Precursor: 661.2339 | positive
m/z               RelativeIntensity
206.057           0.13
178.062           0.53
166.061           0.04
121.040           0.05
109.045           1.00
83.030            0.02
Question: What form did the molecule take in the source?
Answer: [2M+H]+
Question: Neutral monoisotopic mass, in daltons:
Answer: 330.1128
Question: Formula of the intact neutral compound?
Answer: C16H15FN4O3
Question: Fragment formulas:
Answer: 206.057 C9H8N3O3+; 166.061 C7H8N3O2+; 109.045 C7H6F+
Question: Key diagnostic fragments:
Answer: 109.045 = fluorobenzyl
Question: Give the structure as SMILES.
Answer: Cc1c(C#N)c(=O)n(CC(=O)NCc2ccc(F)cc2)c(=O)n1C
Question: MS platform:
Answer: Bruker timsTOF Pro 2
Question: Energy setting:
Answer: 60 eV
Question: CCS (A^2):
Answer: 231.0
